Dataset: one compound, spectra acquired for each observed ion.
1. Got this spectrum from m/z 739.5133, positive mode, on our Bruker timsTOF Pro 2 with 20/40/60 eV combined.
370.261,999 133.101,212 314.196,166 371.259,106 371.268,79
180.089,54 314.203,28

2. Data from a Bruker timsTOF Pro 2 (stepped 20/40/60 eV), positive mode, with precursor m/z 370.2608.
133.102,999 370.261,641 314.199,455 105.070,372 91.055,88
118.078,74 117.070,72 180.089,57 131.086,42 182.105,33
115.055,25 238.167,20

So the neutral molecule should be 369.2530 from 739.5133 as [2M+H]+, 369.2535 from 370.2608 as [M+H]+.
Which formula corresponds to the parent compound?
C21H31N5O
Formula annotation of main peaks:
from the [M+H]+ precursor, 314.199 C17H24N5O+; 133.102 C10H13+; 118.078 C9H10+; 105.070 C8H9+; 91.055 C7H7+
What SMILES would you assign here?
CC(C)c1ccc(CN2CCN(C(=O)c3ncn(C(C)(C)C)n3)CC2)cc1
